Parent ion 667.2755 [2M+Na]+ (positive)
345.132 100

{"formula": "C18H18N4O2", "precursor_ion": "C36H36N8NaO4+", "fragments": "345.132 C18H18N4NaO2+", "instrument": "Bruker timsTOF Pro 2", "collision_energy": "20 eV", "ccs": "240.0"}
